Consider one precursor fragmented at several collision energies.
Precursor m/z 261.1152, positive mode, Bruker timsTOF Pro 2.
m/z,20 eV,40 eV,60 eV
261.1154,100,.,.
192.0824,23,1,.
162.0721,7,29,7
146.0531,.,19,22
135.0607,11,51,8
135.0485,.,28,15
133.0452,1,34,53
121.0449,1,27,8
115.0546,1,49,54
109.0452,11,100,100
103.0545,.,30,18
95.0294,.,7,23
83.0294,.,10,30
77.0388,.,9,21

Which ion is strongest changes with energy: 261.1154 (C13H14FN4O+) at the low end, 109.0452 (C7H6F+) at the high end.
Q: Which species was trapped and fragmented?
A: [M+H]+
Q: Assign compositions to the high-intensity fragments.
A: 192.0824 C11H11FNO+; 162.0721 C10H9FN+; 135.0607 C9H8F+; 135.0485 C8H6FN+; 133.0452 C9H6F+; 121.0449 C8H6F+; 115.0546 C9H7+; 109.0452 C7H6F+
Q: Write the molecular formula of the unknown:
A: C13H13FN4O
Q: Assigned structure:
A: C1CC1(NC(=O)Cn1ccnn1)c1cccc(F)c1
